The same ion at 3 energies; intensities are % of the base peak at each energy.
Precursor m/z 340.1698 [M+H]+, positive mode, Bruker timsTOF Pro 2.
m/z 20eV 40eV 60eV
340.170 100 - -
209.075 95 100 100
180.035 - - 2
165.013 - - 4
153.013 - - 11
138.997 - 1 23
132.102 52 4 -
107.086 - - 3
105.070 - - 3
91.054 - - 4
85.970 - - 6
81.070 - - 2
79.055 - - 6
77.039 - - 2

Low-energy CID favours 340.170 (C16H26N3O3S+), whereas high-energy CID favours 209.075 (C10H13N2OS+).
Which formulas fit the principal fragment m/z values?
209.075 C10H13N2OS+; 153.013 C6H5N2OS+; 138.997 C5H3N2OS+; 132.102 C6H14NO2+
Formula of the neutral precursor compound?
C16H25N3O3S
Molecular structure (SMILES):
COCC1CN(C(=O)Nc2nc3c(s2)CCCCCC3)CCO1
